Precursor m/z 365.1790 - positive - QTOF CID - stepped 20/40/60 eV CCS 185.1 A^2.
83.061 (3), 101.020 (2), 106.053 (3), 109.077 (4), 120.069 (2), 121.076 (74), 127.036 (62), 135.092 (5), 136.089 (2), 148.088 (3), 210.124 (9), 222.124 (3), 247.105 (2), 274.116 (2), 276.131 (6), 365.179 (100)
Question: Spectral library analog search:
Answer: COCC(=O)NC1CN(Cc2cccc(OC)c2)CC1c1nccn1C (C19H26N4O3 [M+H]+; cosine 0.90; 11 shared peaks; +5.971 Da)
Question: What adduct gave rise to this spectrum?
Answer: [M+H]+
Question: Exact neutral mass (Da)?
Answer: 364.1711
Question: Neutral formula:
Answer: C18H22F2N4O2
Question: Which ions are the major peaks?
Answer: 276.131 C15H16F2N3+, 210.124 C10H16N3O2+, 135.092 C8H11N2+, 127.036 C7H5F2+, 121.076 C7H9N2+
Question: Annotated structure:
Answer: c1cc(CN2CC(NC(=O)COC)C(c3nccn3C)C2)c(F)cc1F
